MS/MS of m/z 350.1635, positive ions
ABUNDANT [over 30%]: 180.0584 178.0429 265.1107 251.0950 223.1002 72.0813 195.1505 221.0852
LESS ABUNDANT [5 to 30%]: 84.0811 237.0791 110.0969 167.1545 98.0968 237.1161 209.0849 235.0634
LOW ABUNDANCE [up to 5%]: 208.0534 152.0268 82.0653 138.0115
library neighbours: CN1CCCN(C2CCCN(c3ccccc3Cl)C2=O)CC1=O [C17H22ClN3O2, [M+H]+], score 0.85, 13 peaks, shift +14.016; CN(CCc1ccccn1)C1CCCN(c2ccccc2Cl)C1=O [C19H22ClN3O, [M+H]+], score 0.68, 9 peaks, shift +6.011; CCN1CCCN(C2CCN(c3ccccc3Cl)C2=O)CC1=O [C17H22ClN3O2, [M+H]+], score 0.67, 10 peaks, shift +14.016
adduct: [M+H]+
candidate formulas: C13H21F2N5O4 (+0.2 ppm), C10H26Cl2FN7O (+0.7 ppm), C18H24ClN3O2 (+1.5 ppm); 52 CHNOPSFCl formulas within 10 ppm
formula: C18H24ClN3O2
fragments: 265.1107 C14H18ClN2O+; 180.0584 C10H11ClN+; 178.0429 C10H9ClN+
diagnostic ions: 84.0811 = tetrahydropyridinium (piperidine type)
groups: lactam, tertiary amine, benzene ring, aryl chloride
smiles: C(C)N1CCCN(C2CCCN(c3ccccc3Cl)C2=O)CC1=O
instrument: Bruker timsTOF Pro 2
collision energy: 40 eV
ccs: 177.8
